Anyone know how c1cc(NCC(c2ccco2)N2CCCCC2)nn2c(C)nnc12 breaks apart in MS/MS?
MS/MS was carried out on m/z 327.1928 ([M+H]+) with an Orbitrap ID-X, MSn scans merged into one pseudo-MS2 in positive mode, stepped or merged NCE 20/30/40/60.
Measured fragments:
high (> 30 %):
214.109 [C11H12N5+], 242.104 [C12H12N5O+]
mid (5–30 %):
65.038 [C5H5+], 80.049 [C5H6N+], 81.033 [C5H5O+], 86.096 [C5H12N+], 135.066 [C6H7N4+], 327.192 [C17H23N6O+]
